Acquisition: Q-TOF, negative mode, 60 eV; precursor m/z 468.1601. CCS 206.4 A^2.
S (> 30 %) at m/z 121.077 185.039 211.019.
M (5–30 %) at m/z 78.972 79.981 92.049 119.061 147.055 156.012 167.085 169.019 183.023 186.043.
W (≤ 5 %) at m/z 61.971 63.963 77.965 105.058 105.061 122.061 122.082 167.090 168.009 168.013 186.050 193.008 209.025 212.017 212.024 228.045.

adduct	[M+HCOO]-
candidate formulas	C23H25N3O3S (+0.6 ppm), C16H31ClN5O2PS (-1.3 ppm), C26H21F4N (+2.1 ppm), C17H27ClF5NO3 (+4.6 ppm), C20H26F5NOS (-8.6 ppm); 164 CHNOPSFCl formulas within 10 ppm
formula	C23H25N3O3S
smiles	NS(=O)(=O)c1cccc(CNC(=O)NCCC(c2ccccc2)c2ccccc2)c1
name	1-(3,3-diphenylpropyl)-3-[(3-sulfamoylphenyl)methyl]urea
